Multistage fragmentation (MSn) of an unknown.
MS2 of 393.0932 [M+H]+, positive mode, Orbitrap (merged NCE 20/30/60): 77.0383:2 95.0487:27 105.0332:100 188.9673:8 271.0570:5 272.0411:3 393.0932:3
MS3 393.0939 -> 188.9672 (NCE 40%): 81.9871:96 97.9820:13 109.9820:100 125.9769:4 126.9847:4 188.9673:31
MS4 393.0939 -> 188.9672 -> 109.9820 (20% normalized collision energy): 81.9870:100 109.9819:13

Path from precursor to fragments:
C18H21N2O4S2+ -(C12H16N2O)-> C6H5O3S2+ -(CH3O2S)-> C5H2OS+
Formula: C18H20N2O4S2. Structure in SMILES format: CS(=O)(=O)c1csc(C(=O)N2CCC(NC(=O)c3ccccc3)CC2)c1.
